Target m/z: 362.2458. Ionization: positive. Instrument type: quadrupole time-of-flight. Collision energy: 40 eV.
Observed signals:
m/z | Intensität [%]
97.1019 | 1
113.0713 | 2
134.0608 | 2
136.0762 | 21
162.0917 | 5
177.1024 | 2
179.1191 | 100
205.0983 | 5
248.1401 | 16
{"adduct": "[M+H]+", "formula": "C20H31N3O3", "precursor_ion": "C20H32N3O3+", "fragments": "248.1401 C13H18N3O2+; 179.1191 C10H15N2O+; 136.0762 C8H10NO+", "smiles": "c1c(O)cccc1N1CCN(C(=O)NCCOC2CCCCC2C)CC1"}
